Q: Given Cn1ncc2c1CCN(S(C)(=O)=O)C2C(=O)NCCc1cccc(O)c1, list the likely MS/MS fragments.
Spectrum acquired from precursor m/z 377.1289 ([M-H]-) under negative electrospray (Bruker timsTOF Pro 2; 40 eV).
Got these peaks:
63.9625; 311 / 78.9861; 999 / 93.9968; 49 / 107.0499; 66 / 162.0555; 91 / 214.0655; 31 / 299.1496; 22
Collision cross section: 179.2
